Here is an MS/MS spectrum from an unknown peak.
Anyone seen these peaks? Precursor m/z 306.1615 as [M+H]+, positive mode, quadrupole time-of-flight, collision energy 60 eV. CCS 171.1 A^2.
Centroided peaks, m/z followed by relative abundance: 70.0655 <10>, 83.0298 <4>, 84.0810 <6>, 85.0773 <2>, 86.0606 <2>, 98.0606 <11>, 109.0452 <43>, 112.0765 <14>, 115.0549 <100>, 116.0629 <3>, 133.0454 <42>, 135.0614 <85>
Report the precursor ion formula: C16H21FN3O2+. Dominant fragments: 135.0614 C9H8F+; 133.0454 C9H6F+; 112.0765 C6H10NO+; 109.0452 C7H6F+; 98.0606 C5H8NO+; 84.0810 C5H10N+; 70.0655 C4H8N+. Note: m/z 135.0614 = C9H8F+. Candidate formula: C16H20FN3O2. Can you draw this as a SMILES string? CN1CC(NC(=O)NC2CCc3ccc(F)cc32)CCC1=O. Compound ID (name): 3-(6-fluoro-2,3-dihydro-1H-inden-1-yl)-1-(1-methyl-6-oxopiperidin-3-yl)urea.
